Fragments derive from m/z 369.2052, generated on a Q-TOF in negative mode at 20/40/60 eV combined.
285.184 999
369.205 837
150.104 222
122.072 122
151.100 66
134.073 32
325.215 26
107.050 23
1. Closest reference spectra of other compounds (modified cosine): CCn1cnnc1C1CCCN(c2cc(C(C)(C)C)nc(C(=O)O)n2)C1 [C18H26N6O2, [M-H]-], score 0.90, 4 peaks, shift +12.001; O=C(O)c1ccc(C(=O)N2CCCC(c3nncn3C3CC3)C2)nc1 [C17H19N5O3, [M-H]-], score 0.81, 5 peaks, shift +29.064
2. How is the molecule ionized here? [M-H]-
3. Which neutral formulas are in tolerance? C19H26N6O2 (+2.0 ppm), C17H36FO3PS (+4.9 ppm), C16H32F2N2O3S (+6.2 ppm), C21H35ClOS (+7.5 ppm), C12H31FN8S2 (+7.5 ppm); 50 CHNOPSFCl formulas within 10 ppm
4. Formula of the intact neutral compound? C19H26N6O2
5. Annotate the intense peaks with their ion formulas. 285.184 C15H21N6-; 150.104 C8H12N3-; 122.072 C6H8N3-
6. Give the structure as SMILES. CC(C)(C)c1cc(N2CCC(c3nncn3C3CC3)CC2)nc(C(=O)O)n1
